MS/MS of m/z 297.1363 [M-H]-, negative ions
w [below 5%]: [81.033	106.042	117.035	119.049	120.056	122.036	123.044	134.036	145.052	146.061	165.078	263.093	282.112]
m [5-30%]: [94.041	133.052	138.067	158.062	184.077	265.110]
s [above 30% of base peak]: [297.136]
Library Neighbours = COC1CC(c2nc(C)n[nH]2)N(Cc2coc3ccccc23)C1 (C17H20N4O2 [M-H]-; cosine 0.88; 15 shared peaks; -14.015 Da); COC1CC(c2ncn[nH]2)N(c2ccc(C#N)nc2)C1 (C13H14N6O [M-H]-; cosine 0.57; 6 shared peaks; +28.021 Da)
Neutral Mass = 298.1430
Formula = C16H18N4O2
Fragments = 282.112 C15H14N4O2-, 265.110 C15H13N4O-, 184.077 C12H10NO-, 158.062 C10H8NO-, 138.067 C6H8N3O-, 134.036 C6H4N3O-, 133.052 C6H5N4-, 94.041 C4H4N3-
Groups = methoxy; tertiary amine; benzene ring; pyrrolidine; furan
Smiles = COC1CC(c2ncn[nH]2)N(Cc2coc3ccccc23)C1
Instrument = Bruker timsTOF Pro 2
Collision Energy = stepped 20/40/60 eV
Ccs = 173.2
